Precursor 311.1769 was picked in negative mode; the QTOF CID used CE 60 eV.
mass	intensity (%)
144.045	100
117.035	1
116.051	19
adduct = [M-H]-
neutral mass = 312.1838
formula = C19H24N2O2
smiles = O=C(NCCCC1CCCCC1)c1cc2ccccc2c(=O)[nH]1
name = N-(3-cyclohexylpropyl)-1-oxo-1,2-dihydroisoquinoline-3-carboxamide
